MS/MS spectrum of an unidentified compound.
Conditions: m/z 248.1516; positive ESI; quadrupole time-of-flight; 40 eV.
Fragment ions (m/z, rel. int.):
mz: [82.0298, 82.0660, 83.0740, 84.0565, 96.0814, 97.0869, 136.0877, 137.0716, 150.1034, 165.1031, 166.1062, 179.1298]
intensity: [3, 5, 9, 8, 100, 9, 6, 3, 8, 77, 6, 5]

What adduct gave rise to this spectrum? [M+H]+. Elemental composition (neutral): C12H17N5O. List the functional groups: tertiary amine, piperidine. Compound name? 2-(5-methyl-1H-1,2,4-triazol-3-yl)-1-[(1,2-oxazol-3-yl)methyl]piperidine. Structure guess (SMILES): Cc1nc(C2CCCCN2Cc2ccon2)n[nH]1.
